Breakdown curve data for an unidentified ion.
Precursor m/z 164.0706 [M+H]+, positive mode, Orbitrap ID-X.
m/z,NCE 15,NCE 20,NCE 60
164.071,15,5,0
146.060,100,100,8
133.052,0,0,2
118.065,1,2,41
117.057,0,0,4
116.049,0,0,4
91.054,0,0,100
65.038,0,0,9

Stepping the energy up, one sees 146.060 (C9H8NO+) lose its lead to 91.054 (C7H7+).
- List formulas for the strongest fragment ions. 146.060 C9H8NO+; 118.065 C8H8N+; 91.054 C7H7+
- Elemental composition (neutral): C9H9NO2
- 2D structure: O=C(O)c1cccc2c1NCC2
